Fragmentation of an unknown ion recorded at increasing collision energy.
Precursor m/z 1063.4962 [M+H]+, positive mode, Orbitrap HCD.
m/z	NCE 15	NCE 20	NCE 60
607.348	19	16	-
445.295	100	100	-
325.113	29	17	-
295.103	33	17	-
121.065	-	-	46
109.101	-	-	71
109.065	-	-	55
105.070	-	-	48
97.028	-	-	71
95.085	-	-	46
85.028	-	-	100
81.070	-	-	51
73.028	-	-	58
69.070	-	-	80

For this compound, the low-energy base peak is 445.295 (C27H41O5+) and the high-energy base peak is 85.028 (C4H5O2+).
1. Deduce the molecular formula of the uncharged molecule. C50H78O24
2. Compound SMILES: CC1CCC2(OC1)OC1CC3C4CCC5CC(OC6OC(CO)C(OC7OC(CO)C(O)C(OC8OCC(O)C(O)C8O)C7OC7OC(CO)C(O)C(O)C7O)C(O)C6O)C(O)CC5(C)C4=CC(=O)C3(C)C1C2C
